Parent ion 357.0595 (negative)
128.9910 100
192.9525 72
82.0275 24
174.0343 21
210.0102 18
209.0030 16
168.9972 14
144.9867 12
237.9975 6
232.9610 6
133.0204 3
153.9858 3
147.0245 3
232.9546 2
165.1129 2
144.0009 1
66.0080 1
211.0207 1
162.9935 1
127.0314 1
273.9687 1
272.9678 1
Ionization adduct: [M-H]-. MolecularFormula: C14H16ClFN4O2S. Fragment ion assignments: 128.9910 C6H3ClF-. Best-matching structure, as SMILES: O=S(=O)(Nc1ncn(C2CCCCC2)n1)c1cc(F)cc(Cl)c1. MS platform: Bruker timsTOF Pro 2. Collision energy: 60 eV. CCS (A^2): 190.9.
